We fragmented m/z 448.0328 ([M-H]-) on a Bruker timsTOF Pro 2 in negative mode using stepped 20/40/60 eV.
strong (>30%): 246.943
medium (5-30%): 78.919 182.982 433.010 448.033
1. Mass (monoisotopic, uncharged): 449.0409
2. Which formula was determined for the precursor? C19H19BrN3O3S-
3. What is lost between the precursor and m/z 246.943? C11H11N3O
4. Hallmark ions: 78.919 = bromide
5. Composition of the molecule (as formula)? C19H20BrN3O3S
6. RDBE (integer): 11
7. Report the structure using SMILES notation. Cc1cc(S(=O)(=O)Nc2c(C)n(C)n(-c3ccccc3)c2=O)c(C)cc1Br
